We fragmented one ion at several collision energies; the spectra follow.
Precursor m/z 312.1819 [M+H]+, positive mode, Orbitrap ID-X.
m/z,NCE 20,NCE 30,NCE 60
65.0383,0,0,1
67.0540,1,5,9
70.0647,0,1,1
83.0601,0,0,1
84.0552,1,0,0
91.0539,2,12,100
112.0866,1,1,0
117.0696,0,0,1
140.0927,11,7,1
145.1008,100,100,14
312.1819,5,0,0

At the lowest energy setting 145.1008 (C11H13+) is the base peak; at the highest, 91.0539 (C7H7+) is.
- Identify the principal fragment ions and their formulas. 145.1008 C11H13+, 140.0927 C5H10N5+, 91.0539 C7H7+
- Determine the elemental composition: C17H21N5O
- Assigned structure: C1CC(c2nn[nH]n2)CN1C(=O)C1(c2ccccc2)CCCC1
